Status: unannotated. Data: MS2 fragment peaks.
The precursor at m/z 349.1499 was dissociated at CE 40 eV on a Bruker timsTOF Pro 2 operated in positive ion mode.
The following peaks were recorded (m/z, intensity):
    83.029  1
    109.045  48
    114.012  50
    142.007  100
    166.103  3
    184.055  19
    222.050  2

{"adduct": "[M+H]+", "formula": "C17H21FN4OS", "smiles": "CC(C)n1cnnc1SCC(=O)N(Cc1ccccc1F)C1CC1"}
